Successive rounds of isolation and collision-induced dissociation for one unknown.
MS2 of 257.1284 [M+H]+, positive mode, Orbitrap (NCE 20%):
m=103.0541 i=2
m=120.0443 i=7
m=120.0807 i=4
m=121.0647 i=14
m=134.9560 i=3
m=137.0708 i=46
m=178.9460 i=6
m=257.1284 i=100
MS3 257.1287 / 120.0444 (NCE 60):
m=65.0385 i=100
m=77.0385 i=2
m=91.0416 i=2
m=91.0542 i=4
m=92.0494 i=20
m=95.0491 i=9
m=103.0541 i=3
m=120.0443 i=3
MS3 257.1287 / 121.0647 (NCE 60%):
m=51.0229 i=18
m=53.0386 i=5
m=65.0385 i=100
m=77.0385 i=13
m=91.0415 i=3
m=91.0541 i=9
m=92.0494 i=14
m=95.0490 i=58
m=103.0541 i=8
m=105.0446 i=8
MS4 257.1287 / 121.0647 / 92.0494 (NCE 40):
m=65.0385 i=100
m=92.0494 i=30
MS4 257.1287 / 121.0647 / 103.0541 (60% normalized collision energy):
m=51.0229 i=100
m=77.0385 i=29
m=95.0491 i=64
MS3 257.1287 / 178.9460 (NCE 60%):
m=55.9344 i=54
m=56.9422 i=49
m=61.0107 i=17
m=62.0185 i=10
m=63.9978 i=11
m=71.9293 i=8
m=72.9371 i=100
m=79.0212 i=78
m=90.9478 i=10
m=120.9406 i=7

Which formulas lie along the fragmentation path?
C15H17N2O2+, minus C8H11NO gives C7H6NO+
C15H17N2O2+, minus C7H8N2O gives C8H9O+, minus H2O gives C8H7+
- So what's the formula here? C15H16N2O2
- In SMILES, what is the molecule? O=C(Cc1cccnc1)NC(CO)c1ccccc1
